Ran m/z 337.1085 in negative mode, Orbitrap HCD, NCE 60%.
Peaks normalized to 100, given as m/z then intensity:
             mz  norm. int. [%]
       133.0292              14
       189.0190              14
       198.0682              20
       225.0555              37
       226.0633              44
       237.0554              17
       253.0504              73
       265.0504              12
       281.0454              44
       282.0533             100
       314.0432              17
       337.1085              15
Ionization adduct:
[M-H]-
The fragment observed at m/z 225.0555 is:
C14H9O3-
Losses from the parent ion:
C4H8 (butene) to 281.0454
Formula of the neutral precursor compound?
C20H18O5
Degree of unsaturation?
12
How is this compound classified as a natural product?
Shikimates and Phenylpropanoids / Isoflavonoids / Isoflavones
SMILES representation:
CC(C)=CCc1c(O)cc(O)c2c(=O)c(-c3ccc(O)cc3)coc12
Proper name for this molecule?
Lupiwighteone
